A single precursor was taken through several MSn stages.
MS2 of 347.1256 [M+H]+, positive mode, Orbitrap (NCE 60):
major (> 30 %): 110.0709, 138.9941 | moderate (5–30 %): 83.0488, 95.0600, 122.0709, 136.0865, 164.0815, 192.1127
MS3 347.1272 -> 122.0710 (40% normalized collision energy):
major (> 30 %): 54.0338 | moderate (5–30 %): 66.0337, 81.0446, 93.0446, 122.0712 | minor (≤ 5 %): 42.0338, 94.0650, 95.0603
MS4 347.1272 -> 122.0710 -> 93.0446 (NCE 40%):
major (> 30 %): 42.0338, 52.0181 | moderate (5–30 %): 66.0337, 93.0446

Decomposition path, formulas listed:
C17H20ClN4O2+ -(C11H12ClNO2)-> C6H8N3+ -(CH3N)-> C5H5N2+
{"formula": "C17H19ClN4O2", "smiles": "Cc1nccc(NC2COCCC2NC(=O)c2ccc(Cl)cc2)n1"}
